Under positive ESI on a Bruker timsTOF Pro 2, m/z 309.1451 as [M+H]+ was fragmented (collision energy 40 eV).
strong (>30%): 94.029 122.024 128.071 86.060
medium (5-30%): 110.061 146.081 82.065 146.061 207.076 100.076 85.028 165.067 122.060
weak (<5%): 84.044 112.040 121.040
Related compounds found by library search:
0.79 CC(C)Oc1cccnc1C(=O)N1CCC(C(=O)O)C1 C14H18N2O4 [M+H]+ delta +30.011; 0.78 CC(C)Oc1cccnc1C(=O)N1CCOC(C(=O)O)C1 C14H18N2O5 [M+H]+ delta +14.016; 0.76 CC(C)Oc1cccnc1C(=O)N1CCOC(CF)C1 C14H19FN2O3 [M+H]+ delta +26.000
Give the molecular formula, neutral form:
C15H20N2O5
SMILES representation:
CC(C)Oc1cccnc1C(=O)N1CCOC(CC(=O)O)C1
